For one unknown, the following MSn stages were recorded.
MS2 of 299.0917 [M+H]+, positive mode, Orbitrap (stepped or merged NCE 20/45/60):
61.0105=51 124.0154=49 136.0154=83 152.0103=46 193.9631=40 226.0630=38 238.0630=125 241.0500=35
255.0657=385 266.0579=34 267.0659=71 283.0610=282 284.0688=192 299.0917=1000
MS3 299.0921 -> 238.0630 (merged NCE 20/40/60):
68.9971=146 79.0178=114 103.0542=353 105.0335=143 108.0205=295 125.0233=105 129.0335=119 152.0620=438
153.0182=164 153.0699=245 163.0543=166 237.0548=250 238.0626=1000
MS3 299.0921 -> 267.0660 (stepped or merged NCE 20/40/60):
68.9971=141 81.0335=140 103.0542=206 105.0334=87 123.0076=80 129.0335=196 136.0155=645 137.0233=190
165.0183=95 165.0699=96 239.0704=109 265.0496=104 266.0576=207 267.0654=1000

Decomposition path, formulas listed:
C17H15O5+ -(C2H5O2)-> C15H10O3+
C17H15O5+ -(CH4O)-> C16H11O4+
{"formula": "C17H14O5", "class": "Flavonoids / O-methylated flavonoids", "smiles": "COc1cc(O)c2c(=O)cc(-c3ccccc3)oc2c1OC", "name": "Moslosooflavone", "reported_from": "Andrographis paniculata, Uvaria rufa and others"}
